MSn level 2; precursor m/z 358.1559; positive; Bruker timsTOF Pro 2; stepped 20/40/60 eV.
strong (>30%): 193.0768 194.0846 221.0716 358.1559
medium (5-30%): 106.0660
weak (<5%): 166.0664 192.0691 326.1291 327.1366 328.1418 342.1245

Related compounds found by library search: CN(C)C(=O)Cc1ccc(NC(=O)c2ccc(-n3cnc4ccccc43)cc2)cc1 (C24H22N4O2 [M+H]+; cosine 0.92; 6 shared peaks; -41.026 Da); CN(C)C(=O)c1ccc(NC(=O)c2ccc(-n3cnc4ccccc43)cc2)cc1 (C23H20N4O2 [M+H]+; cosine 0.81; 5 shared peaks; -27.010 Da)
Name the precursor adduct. [M+H]+
Formula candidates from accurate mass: C11H21F6N3O3 (-0.2 ppm), C15H24F4NO2P (+1.5 ppm), C22H19N3O2 (+2.5 ppm), C14H20F5N3O2 (+3.0 ppm); 68 CHNOPSFCl formulas within 10 ppm
Best-fit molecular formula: C22H19N3O2
Annotated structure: COCc1ccc(NC(=O)c2ccc(-n3cnc4ccccc43)cc2)cc1
Which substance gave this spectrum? 4-(1H-1,3-benzodiazol-1-yl)-N-[4-(methoxymethyl)phenyl]benzamide
